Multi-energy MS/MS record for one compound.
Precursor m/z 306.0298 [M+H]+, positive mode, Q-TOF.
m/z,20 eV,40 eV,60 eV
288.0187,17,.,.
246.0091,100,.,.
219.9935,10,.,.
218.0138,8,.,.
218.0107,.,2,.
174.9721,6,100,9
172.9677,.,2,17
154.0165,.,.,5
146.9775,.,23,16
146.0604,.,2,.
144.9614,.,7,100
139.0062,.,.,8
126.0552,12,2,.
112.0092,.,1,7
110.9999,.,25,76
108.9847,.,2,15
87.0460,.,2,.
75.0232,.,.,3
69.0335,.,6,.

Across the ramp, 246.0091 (C10H10Cl2NO2+) is the base peak at the low end and 144.9614 (C6H3Cl2+) at the high end.
fragments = 288.0187 C12H12Cl2NO3+, 246.0091 C10H10Cl2NO2+, 219.9935 C8H8Cl2NO2+, 174.9721 C7H5Cl2O+, 146.9775 C6H5Cl2+, 144.9614 C6H3Cl2+, 126.0552 C6H8NO2+, 110.9999 C6H4Cl+
formula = C12H13Cl2NO4
smiles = CC(CC(=O)O)NC(=O)COc1ccc(Cl)cc1Cl
name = 3-[2-(2,4-dichlorophenoxy)acetamido]butanoic acid
